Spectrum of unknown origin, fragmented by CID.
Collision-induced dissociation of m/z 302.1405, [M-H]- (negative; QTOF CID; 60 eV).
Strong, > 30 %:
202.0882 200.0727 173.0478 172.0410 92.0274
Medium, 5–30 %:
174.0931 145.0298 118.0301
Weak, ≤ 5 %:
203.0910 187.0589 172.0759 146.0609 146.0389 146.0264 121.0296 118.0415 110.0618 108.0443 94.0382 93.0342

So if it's [M-H]-, the molecule itself is 302.1405 + 1.0073 = 303.1478 Da.
23 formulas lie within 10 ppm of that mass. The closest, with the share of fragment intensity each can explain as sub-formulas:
C10H21N7O2S +0.1 ppm, 67%
C8H23FN5O4P +2.0 ppm, 85%
C17H21NO4 +2.4 ppm, 98%
C15H18FN5O -5.8 ppm, 98%
C10H18FN7O3 +7.5 ppm, 68%
Result: C17H21NO4 (+2.4 ppm, RDBE 8). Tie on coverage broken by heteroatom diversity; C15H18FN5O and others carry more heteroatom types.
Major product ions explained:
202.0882 C12H12NO2-, loss of C5H8O2
200.0727 C12H10NO2-, loss of C5H10O2
174.0931 C11H12NO-, loss of C6H8O3
172.0410 C10H6NO2-, loss of C7H14O2
146.0264 C8H4NO2-, loss of C9H16O2
145.0298 C9H5O2-, loss of C8H15NO2
118.0301 C7H4NO-, loss of C10H16O3
108.0443 C6H6NO-, loss of C11H14O3
92.0274 C6H4O-, loss of C11H16NO3
These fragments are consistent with 1-[4-(cyclopropylmethoxy)benzoyl]piperidine-2-carboxylic acid, C17H21NO4 (O=C(O)C1CCCCN1C(=O)c1ccc(OCC2CC2)cc1).
